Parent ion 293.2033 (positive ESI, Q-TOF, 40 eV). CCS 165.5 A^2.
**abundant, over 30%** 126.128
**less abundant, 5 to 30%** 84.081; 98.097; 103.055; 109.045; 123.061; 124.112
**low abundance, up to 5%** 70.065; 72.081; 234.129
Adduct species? [M+H]+. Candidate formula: C17H25FN2O. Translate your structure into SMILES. CCCN1CCC(NC(=O)CCc2ccccc2F)CC1.
